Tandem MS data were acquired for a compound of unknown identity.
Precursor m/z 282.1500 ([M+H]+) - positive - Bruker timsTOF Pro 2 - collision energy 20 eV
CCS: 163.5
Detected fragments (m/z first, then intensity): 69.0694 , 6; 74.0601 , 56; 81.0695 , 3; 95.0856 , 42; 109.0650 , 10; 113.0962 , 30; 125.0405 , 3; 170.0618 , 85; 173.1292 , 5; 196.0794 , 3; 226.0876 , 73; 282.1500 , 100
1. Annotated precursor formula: C15H21FNO3+
2. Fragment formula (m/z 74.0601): C3H8NO+
3. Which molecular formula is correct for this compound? C15H20FNO3
4. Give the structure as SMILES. CC1(C)CC(NC(=O)Cc2ccc(O)c(F)c2)CCO1
